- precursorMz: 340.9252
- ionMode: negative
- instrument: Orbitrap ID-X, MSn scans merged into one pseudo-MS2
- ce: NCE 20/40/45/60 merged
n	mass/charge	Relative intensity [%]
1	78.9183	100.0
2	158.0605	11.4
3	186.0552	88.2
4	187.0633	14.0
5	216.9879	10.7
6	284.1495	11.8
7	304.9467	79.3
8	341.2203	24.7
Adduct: [M+Cl]-
Formula: C13H8BrClN2
Fragments: 78.9183 Br-
Diagnostic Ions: 78.9183 = bromide
Groups: benzene ring, imidazole, aryl chloride, aryl bromide
Smiles: c1(Cl)ccc2nc(-c3cccc(Br)c3)[nH]c2c1
